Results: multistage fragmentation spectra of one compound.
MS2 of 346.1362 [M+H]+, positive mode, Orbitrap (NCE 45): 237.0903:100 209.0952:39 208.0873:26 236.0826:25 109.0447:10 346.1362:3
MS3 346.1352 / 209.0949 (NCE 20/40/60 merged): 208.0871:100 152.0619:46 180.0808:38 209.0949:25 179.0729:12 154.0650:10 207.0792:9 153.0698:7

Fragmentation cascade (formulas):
C21H17FN3O+, minus C8H6FO gives C13H11N3+
Neutral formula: C21H16FN3O. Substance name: LolCDE-IN-1. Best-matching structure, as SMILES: Fc1ccc(COc2cccc(-c3[nH]ncc3-c3ccncc3)c2)cc1.
